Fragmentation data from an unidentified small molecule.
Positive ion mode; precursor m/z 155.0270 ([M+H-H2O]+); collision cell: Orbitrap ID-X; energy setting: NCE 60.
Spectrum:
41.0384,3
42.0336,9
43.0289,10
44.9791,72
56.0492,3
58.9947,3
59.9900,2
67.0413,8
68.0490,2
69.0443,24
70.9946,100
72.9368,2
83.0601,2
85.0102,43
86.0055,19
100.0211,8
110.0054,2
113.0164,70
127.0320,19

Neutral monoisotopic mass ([M+H-H2O]+): 155.0270 + 17.0033 = 172.0303 Da
Within 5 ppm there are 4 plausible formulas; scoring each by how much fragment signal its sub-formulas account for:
C5H10ClFO3 +0.2 ppm, 23%
C4H10FO4P +1.2 ppm, 23%
C6H8N2O2S -2.1 ppm, 100%
No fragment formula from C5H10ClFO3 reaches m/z 86.0055, yet C6H8N2O2S explains it as C3H4NS+.
Since C6H8N2O2S explains more fragment intensity than any rival, it was chosen (-2.1 ppm, RDBE 4).
Fragment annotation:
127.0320 C5H7N2S+, loss of carbon monoxide (CO)
113.0164 C4H5N2S+, loss of C2H2O
100.0211 C4H6NS+, loss of C2HNO
86.0055 C3H4NS+, loss of C3H3NO
41.0384 C3H5+, loss of C3H2N2OS
Which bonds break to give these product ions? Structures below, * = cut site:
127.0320 *CCc1csc(N)n1
113.0164 *Cc1csc(N)n1
100.0211 *Cc1csc(*)n1
86.0055 *c1csc(*)n1
In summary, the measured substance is Nc1nc(CCC(=O)O)cs1, of composition C6H8N2O2S.
